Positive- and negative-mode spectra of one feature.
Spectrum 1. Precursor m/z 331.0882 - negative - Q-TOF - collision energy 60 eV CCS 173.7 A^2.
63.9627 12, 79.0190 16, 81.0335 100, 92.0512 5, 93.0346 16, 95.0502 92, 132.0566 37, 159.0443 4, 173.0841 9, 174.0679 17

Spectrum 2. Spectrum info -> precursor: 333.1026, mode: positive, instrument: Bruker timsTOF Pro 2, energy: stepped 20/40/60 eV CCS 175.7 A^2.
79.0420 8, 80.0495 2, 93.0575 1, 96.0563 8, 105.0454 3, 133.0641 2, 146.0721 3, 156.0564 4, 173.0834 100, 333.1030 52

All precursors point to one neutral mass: 332.0955 from 331.0882 as [M-H]-; 332.0953 from 333.1026 as [M+H]+.
Q: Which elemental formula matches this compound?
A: C15H16N4O3S
Q: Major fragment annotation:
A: from the [M+H]+ precursor, 173.0834 C9H9N4+; 156.0564 C9H6N3+; 96.0563 C4H6N3+; 79.0420 C5H5N+
Q: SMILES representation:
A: Cc1cc(S(=O)(=O)Nc2ccnn2Cc2cccnc2)c(C)o1
Q: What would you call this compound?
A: 2,5-dimethyl-N-{1-[(pyridin-3-yl)methyl]-1H-pyrazol-5-yl}furan-3-sulfonamide
